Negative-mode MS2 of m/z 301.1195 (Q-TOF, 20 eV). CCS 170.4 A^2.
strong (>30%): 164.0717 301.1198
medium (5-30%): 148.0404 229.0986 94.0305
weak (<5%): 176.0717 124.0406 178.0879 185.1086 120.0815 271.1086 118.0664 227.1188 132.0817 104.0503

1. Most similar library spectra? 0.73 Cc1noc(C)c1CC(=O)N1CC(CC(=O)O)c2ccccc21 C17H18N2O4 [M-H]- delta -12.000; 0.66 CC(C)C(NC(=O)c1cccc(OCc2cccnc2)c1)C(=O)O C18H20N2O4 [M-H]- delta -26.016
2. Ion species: [M-H]-
3. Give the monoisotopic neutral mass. 302.1267
4. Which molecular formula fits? C16H18N2O4
5. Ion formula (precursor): C16H17N2O4-
6. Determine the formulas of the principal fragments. 229.0986 C13H13N2O2-, 176.0717 C10H10NO2-, 164.0717 C9H10NO2-, 148.0404 C8H6NO2-, 94.0305 C5H4NO-
7. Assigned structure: CCN(Cc1noc2c1COCC2)c1cccc(C(=O)O)c1
